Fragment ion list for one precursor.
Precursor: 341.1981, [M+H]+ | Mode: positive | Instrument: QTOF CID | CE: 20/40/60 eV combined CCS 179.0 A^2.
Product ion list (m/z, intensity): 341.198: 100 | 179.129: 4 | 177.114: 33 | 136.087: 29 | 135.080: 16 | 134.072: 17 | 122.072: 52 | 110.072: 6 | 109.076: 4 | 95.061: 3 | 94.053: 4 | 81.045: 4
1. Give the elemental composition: C19H24N4O2
2. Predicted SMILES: c1(C)nccc(N2CCN(C(=O)COc3cc(C)cc(C)c3)CC2)n1
3. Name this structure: 2-(3,5-dimethylphenoxy)-1-[4-(2-methylpyrimidin-4-yl)piperazin-1-yl]ethan-1-one
